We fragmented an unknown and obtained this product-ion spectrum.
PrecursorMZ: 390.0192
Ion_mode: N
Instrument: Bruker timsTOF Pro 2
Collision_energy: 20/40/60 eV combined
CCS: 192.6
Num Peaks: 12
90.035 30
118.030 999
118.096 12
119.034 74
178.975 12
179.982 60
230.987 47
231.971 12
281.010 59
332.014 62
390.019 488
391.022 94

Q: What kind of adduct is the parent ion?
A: [M-H]-
Q: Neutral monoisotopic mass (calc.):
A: 391.0261
Q: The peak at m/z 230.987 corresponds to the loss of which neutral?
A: C9H5NO2
Q: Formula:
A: C17H11F2N3O2S2
Q: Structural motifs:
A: amide, nitrile, thioether, benzene ring, thiazole
Q: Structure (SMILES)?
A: N#Cc1ccccc1OCC(=O)Nc1nc2ccc(SC(F)F)cc2s1
